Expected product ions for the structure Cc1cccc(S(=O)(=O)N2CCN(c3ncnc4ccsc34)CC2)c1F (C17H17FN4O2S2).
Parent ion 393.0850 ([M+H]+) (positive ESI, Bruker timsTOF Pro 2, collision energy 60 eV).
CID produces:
m/z|int
136.010|999
165.036|787
164.029|666
178.044|442
166.044|303
151.032|148
219.071|116
152.029|96
192.060|84
187.099|81
150.026|75
Ion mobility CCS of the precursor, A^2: 184.0
